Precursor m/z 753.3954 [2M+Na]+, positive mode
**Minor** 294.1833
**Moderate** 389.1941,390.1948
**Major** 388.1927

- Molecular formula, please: C20H31NO3S
- Identify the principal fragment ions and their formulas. 388.1927 C20H31NNaO3S+, 294.1833 C18H25NNaO+
- Predicted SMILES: CCS(=O)(=O)C1CCN(C(=O)C(C)c2cccc(CC(C)C)c2)CC1
- Instrument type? Bruker timsTOF Pro 2
- Energy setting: stepped 20/40/60 eV
- CCS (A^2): 272.1
